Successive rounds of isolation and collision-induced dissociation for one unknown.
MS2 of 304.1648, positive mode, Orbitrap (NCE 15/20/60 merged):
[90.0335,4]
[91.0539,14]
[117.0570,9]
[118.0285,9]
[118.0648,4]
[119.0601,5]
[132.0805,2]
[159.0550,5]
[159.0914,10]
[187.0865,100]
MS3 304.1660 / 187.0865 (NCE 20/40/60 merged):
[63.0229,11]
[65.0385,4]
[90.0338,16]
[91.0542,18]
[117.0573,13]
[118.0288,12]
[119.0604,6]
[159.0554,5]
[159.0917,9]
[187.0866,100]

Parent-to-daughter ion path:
C16H22N3O3+, minus C5H11NO2 gives C11H11N2O+
1. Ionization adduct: [M+H]+
2. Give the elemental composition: C16H21N3O3
3. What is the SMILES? COC(=O)CCCNC(=O)c1ccc(N2CCC(C)=N2)cc1
